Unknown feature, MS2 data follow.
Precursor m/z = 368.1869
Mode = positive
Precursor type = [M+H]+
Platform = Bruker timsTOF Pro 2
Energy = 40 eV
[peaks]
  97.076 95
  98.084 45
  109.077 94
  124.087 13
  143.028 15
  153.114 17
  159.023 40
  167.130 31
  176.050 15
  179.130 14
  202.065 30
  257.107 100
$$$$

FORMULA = C15H25N7O2S
SMILES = Cc1nc(S(=O)(=O)N2CCN(Cc3n[nH]c(C(C)C)n3)CC2)cn1C
